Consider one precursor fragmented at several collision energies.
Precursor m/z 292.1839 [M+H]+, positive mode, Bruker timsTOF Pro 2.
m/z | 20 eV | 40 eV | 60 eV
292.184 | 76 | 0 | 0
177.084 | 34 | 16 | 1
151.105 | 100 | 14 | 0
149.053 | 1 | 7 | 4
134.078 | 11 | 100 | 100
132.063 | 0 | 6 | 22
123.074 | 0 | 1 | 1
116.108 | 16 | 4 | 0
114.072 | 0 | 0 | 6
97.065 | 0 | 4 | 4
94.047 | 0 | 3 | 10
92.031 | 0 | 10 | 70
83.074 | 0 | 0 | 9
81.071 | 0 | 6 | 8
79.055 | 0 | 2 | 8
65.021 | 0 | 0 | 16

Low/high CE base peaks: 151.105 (C6H13F2N2+) / 134.078 (C6H10F2N+).
{"formula": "C13H23F2N3O2", "smiles": "O=C(NCC1CCCOC1)NC1CCN(CC(F)F)C1"}
